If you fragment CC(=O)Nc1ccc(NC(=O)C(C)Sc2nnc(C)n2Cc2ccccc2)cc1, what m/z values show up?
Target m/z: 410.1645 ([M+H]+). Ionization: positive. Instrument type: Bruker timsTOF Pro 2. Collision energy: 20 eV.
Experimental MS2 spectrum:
- ≤ 5 %: 142.0428 / 205.0984 / 206.0756 / 392.1526
- 5–30 %: 91.0542 / 170.0387 / 232.0907 / 241.1337 / 262.0818
- > 30 %: 260.0853 / 410.1646
CCS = 204.7
